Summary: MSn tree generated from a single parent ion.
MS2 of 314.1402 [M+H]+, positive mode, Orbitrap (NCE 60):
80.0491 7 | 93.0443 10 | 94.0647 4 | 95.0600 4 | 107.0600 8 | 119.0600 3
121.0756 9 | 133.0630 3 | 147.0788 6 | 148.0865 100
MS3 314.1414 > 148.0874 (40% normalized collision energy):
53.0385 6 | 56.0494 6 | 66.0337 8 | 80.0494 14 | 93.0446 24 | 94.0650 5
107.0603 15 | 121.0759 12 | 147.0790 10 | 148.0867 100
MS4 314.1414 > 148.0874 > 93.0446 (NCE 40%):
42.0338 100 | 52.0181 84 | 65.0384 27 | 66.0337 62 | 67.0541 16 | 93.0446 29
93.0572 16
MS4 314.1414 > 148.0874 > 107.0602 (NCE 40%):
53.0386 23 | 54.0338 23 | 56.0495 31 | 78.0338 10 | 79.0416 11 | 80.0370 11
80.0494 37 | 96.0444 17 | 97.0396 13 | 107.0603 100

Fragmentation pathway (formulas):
C16H17FN5O+ -(C8H7FN2O)-> C8H10N3+ -(C3H5N)-> C5H5N2+
C16H17FN5O+ -(C8H7FN2O)-> C8H10N3+ -(C2H3N)-> C6H7N2+
Question: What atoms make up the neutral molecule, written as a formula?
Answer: C16H16FN5O
Question: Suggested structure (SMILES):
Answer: Cc1ccc(N2CC(N(C)c3nc4ccc(F)cc4o3)C2)nn1
